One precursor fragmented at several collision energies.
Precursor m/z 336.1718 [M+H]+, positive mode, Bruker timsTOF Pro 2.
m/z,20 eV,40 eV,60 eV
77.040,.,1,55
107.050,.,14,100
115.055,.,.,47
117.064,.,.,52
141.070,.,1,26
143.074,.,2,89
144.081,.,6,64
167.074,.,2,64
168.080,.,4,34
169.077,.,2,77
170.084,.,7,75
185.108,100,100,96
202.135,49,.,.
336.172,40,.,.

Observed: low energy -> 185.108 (C12H13N2+) base peak; high energy -> 107.050 (C7H7O+) base peak.
1. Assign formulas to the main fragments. 202.135 C12H16N3+; 185.108 C12H13N2+; 170.084 C11H10N2+; 169.077 C11H9N2+; 168.080 C12H10N+; 167.074 C12H9N+; 107.050 C7H7O+; 77.040 C6H5+
2. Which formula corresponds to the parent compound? C20H21N3O2
3. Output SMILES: Cc1cc(C)n(-c2ccccc2CNC(=O)Cc2ccccc2O)n1
